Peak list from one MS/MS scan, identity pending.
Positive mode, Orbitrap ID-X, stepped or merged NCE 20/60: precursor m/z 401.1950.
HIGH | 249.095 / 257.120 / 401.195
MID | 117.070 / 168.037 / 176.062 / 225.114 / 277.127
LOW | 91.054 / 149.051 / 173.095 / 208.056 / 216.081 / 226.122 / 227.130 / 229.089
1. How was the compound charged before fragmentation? [M+H]+
2. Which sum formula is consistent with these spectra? C22H23F3N4
3. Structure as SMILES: FC(F)(F)c1c(N2CCC(c3ccccc3)CC2)ccn2c(CC3CC3)nnc12
